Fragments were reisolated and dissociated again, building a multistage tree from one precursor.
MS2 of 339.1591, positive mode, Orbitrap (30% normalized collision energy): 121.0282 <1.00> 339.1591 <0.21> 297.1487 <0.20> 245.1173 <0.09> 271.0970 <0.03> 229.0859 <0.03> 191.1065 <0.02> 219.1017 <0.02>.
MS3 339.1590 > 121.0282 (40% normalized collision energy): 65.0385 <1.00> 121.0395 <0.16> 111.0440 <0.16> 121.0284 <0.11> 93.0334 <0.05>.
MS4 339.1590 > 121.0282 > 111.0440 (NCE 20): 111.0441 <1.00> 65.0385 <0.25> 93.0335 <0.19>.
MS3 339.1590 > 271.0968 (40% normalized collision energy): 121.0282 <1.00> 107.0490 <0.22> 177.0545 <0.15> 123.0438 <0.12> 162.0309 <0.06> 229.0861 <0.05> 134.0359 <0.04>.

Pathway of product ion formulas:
C21H23O4+ -(C14H18O2)-> C7H5O2+
C21H23O4+ -(C5H8)-> C16H15O4+
ADDUCT	[M+H]+
FORMULA	C21H22O4
SMILES	C=C(C)C(C)c1cc(C=CC(=O)c2ccc(O)cc2)c(OC)cc1O
NAME	Licochalcone E
MAIN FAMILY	Fabaceae
